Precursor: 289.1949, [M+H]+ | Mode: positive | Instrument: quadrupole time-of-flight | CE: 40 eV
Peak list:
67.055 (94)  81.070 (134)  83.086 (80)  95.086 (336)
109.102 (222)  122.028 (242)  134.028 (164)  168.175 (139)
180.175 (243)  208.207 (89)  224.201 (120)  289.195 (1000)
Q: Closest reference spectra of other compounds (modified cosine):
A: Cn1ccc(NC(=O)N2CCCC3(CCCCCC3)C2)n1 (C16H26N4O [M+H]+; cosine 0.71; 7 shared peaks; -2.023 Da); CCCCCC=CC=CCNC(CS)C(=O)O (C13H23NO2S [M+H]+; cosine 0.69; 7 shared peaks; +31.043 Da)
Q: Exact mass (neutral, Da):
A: 288.1871
Q: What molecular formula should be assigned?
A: C14H28N2O2S
Q: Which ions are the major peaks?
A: 180.175 C12H22N+, 168.175 C11H22N+, 134.028 C4H8NO2S+, 122.028 C3H8NO2S+, 109.102 C8H13+, 95.086 C7H11+, 81.070 C6H9+, 67.055 C5H7+
Q: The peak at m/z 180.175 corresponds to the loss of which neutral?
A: C2H7NO2S
Q: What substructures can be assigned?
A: tertiary amine; sulfonamide; piperidine
Q: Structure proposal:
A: NS(=O)(=O)CCCN1CCCC2(CCCCCC2)C1
